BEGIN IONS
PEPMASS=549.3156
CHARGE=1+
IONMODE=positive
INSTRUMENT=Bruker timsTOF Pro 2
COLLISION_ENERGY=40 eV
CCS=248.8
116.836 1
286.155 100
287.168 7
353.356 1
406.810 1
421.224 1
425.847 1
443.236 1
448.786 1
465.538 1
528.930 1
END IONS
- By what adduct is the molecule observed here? [2M+Na]+
- Formula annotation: C14H21N3O2
